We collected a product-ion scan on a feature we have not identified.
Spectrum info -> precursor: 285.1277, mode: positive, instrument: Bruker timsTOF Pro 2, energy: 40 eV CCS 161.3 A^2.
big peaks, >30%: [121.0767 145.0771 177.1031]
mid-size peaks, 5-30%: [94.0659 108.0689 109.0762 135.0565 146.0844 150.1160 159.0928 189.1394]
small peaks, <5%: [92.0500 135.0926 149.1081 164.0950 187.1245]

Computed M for [M+H]+: 285.1277 - 1.0073 = 284.1204
Of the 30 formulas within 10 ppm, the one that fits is C13H20N2O3S (+3.4 ppm, RDBE 5).
Formulas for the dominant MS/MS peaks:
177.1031 C10H13N2O+, loss of C3H8O2S
159.0928 C10H11N2+, loss of C3H10O3S
146.0844 C9H10N2+, loss of C4H11O3S
145.0771 C9H9N2+, loss of C4H12O3S
135.0565 C7H7N2O+, loss of C6H14O2S
121.0767 C7H9N2+, loss of C6H12O3S
108.0689 C6H8N2+, loss of C7H13O3S
Portions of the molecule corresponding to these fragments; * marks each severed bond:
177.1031 *C(=O)Nc1ccccc1NCCC
135.0565 *Nc1ccccc1NC(*)=O
121.0767 *CNc1ccccc1N*
108.0689 *Nc1ccccc1N*
Compound: 2-methanesulfonyl-N-[2-(propylamino)phenyl]propanamide. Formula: C13H20N2O3S. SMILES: CCCNc1ccccc1NC(=O)C(C)S(C)(=O)=O.
